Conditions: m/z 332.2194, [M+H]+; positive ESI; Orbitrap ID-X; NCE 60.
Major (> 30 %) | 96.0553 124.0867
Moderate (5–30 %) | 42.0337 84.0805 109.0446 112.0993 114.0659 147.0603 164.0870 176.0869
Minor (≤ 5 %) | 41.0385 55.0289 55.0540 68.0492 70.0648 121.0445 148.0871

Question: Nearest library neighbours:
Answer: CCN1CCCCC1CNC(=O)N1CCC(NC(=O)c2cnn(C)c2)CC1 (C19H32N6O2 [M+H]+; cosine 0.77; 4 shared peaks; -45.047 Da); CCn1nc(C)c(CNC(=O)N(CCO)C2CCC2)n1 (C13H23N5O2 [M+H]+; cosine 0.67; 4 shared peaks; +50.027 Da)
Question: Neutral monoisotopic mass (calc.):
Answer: 331.2121
Question: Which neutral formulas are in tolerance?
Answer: C16H25N7O (+0.2 ppm), C18H28F3NO (-0.5 ppm), C16H33N3S2 (+1.6 ppm), C11H25F4N7 (+4.1 ppm), C14H30N5O2P (-4.8 ppm); 9 CHNOPSFCl formulas within 5 ppm
Question: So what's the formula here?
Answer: C16H25N7O
Question: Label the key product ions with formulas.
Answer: 124.0867 C6H10N3+; 96.0553 C4H6N3+; 84.0805 C5H10N+; 68.0492 C4H6N+; 42.0337 C2H4N+
Question: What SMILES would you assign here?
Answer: CCn1nc(C)c(CNCC2CCC(c3nc(C4CC4)n[nH]3)O2)n1
